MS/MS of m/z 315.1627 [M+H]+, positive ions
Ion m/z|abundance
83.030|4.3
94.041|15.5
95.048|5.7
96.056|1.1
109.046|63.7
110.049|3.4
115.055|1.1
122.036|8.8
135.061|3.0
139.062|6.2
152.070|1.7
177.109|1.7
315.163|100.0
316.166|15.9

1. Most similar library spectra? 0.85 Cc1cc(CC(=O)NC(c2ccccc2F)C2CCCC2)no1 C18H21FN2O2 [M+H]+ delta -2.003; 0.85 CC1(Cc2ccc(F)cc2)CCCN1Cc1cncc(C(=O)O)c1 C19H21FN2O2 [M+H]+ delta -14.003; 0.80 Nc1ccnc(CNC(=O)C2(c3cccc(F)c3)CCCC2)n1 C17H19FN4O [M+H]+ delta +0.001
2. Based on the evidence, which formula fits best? C17H19FN4O
3. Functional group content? amide; benzene ring; aryl fluoride
4. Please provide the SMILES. Nc1nccnc1C(=O)NCC1(c2ccc(F)cc2)CCCC1
5. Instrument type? Bruker timsTOF Pro 2
6. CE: 20/40/60 eV combined
